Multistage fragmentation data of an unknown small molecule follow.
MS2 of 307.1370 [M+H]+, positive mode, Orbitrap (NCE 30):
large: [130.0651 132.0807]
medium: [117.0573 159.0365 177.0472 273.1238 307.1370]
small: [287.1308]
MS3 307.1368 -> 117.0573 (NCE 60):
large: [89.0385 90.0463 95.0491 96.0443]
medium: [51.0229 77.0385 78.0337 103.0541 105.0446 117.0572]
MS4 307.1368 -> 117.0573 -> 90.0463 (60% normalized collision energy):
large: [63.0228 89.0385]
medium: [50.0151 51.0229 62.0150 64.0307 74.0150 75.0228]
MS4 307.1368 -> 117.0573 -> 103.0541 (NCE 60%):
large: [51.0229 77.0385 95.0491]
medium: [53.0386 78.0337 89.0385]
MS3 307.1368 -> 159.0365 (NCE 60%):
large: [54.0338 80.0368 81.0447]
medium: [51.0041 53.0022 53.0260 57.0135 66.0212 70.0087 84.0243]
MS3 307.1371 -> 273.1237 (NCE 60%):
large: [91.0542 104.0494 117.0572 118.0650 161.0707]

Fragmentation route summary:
C15H17F2N4O+ -(C9H12N2)-> C6H5F2N2O+
formula	C15H16F2N4O
smiles	Cn1nc(C(=O)NC(c2cccnc2)C2CC2)cc1C(F)F
